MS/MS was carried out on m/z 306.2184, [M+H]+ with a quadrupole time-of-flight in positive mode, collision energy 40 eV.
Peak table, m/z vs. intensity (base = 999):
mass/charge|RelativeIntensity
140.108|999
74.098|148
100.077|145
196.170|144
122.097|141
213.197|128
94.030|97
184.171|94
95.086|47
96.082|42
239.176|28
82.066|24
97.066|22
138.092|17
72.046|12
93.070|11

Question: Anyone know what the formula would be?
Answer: C17H27N3O2
Question: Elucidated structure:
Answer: CCN(CC)C(=O)CCC1CCN(C(=O)c2ccc[nH]2)CC1
